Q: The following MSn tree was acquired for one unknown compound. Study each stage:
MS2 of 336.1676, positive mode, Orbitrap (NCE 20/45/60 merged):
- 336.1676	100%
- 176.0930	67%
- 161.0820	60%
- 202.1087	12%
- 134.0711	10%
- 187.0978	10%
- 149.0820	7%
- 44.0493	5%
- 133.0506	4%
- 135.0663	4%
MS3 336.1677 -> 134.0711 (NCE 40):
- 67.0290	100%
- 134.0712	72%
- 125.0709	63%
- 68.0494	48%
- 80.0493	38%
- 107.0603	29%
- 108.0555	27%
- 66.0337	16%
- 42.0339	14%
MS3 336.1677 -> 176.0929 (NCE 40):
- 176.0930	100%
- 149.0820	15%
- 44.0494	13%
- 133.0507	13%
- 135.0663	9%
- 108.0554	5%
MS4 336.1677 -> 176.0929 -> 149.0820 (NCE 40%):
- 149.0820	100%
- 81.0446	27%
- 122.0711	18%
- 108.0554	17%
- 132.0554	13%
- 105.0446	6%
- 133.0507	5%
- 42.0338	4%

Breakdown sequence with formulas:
C16H18N9+ -(C8H8N4)-> C8H10N5+ -(CHN)-> C7H9N4+
Name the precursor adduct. [M+H]+. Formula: C16H17N9. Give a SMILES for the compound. Cn1cnc2c(N3CCN(c4ccn5nccc5n4)CC3)ncnc21.
